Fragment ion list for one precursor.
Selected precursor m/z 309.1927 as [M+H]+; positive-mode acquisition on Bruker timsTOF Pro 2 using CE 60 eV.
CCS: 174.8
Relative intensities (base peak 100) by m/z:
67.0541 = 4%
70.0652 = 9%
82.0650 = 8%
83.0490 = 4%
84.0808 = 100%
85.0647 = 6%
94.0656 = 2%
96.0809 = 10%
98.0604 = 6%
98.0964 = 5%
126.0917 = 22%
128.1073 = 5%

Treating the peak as [M+H]+ leaves a neutral of 309.1927 - 1.0073 = 308.1854 Da.
15 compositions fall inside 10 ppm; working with C15H24N4O3 (+1.9 ppm; RDBE 6).
Observed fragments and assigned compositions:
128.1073 C7H14NO+, loss of C8H11N3O2
126.0917 C7H12NO+, loss of C8H13N3O2
98.0964 C6H12N+, loss of C9H13N3O3
98.0604 C5H8NO+, loss of C10H17N3O2
96.0809 C6H10N+, loss of C9H15N3O3
85.0647 C5H9O+, loss of C10H16N4O2
84.0808 C5H10N+, loss of C10H15N3O3
82.0650 C5H8N+, loss of C10H17N3O3
70.0652 C4H8N+, loss of C11H17N3O3; pyrrolinium (proline/pyrrolidine immonium)
Fragment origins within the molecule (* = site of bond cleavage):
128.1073 *CN(C*)CC1CCCO1
126.0917 *CN(C*)CC1CCCO1
98.0604 *C(=O)N1CCCC1
85.0647 *CC1CCCO1
Here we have 2-{[(5-methyl-1,2,4-oxadiazol-3-yl)methyl][(oxolan-2-yl)methyl]amino}-1-(pyrrolidin-1-yl)ethan-1-one, C15H24N4O3, whose SMILES is Cc1nc(CN(CC(=O)N2CCCC2)CC2CCCO2)no1.
